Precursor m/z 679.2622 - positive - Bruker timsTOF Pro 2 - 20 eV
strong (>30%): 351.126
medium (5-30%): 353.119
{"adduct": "[2M+Na]+", "neutral_mass": "328.1358", "formula": "C17H20N4OS", "rdbe": "10"}
